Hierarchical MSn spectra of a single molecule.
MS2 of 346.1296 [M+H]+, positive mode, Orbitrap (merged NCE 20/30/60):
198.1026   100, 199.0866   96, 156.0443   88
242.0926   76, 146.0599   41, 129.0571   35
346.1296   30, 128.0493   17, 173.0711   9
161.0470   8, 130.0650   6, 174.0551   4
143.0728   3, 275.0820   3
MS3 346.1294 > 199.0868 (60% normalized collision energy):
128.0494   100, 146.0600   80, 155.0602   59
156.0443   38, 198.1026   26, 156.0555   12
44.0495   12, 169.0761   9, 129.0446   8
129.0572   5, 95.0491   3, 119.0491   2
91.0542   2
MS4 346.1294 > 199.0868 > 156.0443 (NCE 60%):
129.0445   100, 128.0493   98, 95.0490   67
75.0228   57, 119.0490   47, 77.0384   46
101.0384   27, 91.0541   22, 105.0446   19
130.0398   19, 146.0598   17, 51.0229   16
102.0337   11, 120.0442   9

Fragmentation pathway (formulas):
C19H16N5O2+ -(C7H5N3O)-> C12H11N2O+ -(C2H5N)-> C10H6NO+
Elemental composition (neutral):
C19H15N5O2
Can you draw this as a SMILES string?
c1(=O)c2ccccc2nnn1CCNC(=O)c1ccc2ncccc2c1
